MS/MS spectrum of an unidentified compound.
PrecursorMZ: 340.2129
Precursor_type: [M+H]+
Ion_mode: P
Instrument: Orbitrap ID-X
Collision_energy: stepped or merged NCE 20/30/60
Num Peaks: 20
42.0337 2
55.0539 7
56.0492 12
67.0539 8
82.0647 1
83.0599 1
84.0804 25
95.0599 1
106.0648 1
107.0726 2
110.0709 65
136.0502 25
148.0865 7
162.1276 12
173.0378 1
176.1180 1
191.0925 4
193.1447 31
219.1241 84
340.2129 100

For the [M+H]+ case the neutral comes to 340.2129 - 1.0073 = 339.2056 Da.
Within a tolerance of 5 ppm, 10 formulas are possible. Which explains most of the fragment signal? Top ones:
C19H33NS2 +0.5 ppm, 55%
C19H25N5O -0.8 ppm, 100%
C11H27ClFN9 -1.7 ppm, 51%
C16H26FN5O2 -4.2 ppm, 100%
Equal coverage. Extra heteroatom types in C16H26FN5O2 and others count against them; C19H25N5O stands (-0.8 ppm, RDBE 10).
Fragment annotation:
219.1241 C11H15N4O+, loss of C8H11N
193.1447 C10H17N4+, loss of C9H9NO
110.0709 C5H8N3+, loss of C14H18N2O
84.0804 C5H10N+, loss of C14H16N4O; tetrahydropyridinium (piperidine type)
56.0492 C3H6N+, loss of C16H20N4O
So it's C1CN(C(=O)Nc2ccc(C)c(C)c2)CCC1Nc1cc(C)ncn1, which fits C19H25N5O.
